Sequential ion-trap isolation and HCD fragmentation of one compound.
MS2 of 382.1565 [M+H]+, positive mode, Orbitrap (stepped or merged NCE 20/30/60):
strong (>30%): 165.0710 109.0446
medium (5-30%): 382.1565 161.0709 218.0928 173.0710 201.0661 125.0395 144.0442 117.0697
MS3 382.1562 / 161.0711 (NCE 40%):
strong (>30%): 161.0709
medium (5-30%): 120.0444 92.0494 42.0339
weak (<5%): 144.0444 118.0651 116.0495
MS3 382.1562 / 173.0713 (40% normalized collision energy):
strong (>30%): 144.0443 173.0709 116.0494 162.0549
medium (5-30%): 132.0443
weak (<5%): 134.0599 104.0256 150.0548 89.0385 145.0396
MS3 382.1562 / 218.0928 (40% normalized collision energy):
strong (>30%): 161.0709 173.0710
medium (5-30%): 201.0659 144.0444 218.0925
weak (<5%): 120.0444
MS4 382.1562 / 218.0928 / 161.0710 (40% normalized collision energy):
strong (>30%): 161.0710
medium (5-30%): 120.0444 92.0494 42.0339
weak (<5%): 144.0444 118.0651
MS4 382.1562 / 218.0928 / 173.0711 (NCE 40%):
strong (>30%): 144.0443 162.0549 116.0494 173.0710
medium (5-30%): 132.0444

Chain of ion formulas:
C21H21FN3O3+, minus C12H12FNO2 gives C9H9N2O+
C21H21FN3O3+, minus C11H12FNO2 gives C10H9N2O+
C21H21FN3O3+, minus C10H9FO gives C11H12N3O2+, minus C2H3NO gives C9H9N2O+
C21H21FN3O3+, minus C10H9FO gives C11H12N3O2+, minus CH3NO gives C10H9N2O+
Neutral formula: C21H20FN3O3
Elucidated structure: COc1cc2c(cc1F)CCC2NC(=O)Cn1c(C)nc2ccccc2c1=O
